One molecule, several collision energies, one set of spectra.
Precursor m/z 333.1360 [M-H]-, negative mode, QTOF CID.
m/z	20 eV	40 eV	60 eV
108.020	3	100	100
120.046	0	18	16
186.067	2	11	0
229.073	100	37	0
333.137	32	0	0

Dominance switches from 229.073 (C11H9N4O2-) to 108.020 (C4H2N3O-) across the collision energy range.
1. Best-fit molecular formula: C19H18N4O2
2. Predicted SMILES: NC(=O)c1ccc(C(=O)Nc2ccnn2CCc2ccccc2)cc1
